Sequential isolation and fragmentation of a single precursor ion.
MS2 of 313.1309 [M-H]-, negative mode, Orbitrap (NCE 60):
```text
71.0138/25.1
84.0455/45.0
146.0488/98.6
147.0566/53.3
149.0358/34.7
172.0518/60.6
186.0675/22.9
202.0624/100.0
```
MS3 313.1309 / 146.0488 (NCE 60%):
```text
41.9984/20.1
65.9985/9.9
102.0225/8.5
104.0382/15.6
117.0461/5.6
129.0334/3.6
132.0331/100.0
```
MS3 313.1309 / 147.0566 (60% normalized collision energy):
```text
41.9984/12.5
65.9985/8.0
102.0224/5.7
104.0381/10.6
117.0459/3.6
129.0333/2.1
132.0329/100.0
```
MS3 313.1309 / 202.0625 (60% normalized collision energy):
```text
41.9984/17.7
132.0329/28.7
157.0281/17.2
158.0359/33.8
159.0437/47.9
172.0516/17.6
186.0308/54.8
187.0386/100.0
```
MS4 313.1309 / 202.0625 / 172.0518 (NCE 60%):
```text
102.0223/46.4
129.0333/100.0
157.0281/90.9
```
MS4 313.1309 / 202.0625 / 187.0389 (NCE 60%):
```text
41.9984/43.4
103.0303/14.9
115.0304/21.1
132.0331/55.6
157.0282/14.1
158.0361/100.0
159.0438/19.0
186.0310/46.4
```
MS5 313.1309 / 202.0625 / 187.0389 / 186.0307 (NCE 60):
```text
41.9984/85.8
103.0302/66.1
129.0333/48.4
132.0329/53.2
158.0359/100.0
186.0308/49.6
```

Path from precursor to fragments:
C16H17N4O3-, minus C8H11N2O2 gives C8H6N2O-
C16H17N4O3-, minus C8H10N2O2 gives C8H7N2O-
C16H17N4O3-, minus C6H9NO gives C10H8N3O2-, minus CH2O gives C9H6N3O-
C16H17N4O3-, minus C6H9NO gives C10H8N3O2-, minus CH3 gives C9H5N3O2-, minus H gives C9H4N3O2-
1. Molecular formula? C16H18N4O3
2. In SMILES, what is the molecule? CCc1nocc1CN(C)C(=O)c1ccc2[nH]c(=O)n(C)c2c1
